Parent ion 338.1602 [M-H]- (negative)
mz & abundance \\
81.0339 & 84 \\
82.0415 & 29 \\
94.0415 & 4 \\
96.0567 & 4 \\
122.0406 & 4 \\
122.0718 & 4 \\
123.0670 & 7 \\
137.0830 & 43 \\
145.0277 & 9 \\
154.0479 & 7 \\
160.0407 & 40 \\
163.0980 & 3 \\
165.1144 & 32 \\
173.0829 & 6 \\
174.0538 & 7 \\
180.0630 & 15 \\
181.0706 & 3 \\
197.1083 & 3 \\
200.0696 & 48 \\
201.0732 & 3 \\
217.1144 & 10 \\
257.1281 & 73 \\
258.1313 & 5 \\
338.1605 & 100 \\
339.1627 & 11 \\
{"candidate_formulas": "C16H20F3N5 (+1.2 ppm), C10H23ClFN9O (-6.9 ppm), C14H22FN7S (+9.8 ppm); 34 CHNOPSFCl formulas within 10 ppm", "formula": "C16H20F3N5", "fragments": "257.1281 C13H16F3N2-; 200.0696 C10H9F3N-; 165.1144 C8H13N4-; 137.0830 C6H9N4-; 81.0339 C3H3N3-", "name": "2,6-dimethyl-1-[(1H-1,2,4-triazol-3-yl)methyl]-4-[4-(trifluoromethyl)phenyl]piperazine", "smiles": "CC1CN(c2ccc(C(F)(F)F)cc2)CC(C)N1Cc1nc[nH]n1", "instrument": "Bruker timsTOF Pro 2", "collision_energy": "40 eV", "ccs": "181.8"}
